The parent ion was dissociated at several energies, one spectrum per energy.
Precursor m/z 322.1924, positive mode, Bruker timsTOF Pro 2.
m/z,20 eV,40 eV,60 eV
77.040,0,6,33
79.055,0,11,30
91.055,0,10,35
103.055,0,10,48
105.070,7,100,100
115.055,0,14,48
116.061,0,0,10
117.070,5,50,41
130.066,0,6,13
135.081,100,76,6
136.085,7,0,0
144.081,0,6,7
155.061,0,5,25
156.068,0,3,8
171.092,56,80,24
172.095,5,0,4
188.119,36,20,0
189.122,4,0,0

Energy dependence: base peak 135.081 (C9H11O+) at low CE -> 105.070 (C8H9+) at high CE.
ADDUCT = [M+H]+
FRAGMENTS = 188.119 C11H14N3+, 171.092 C11H11N2+, 155.061 C10H7N2+, 135.081 C9H11O+, 130.066 C9H8N+, 117.070 C9H9+, 115.055 C9H7+, 105.070 C8H9+
FORMULA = C20H23N3O
SMILES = CC(NCc1cccc(-c2cnn(C)c2)c1)c1cccc(CO)c1
